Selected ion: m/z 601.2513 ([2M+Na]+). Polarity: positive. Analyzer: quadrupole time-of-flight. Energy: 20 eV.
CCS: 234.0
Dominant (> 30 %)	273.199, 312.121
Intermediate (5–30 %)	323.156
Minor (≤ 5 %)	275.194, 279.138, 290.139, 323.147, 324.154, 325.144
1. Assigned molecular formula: C16H19NO4
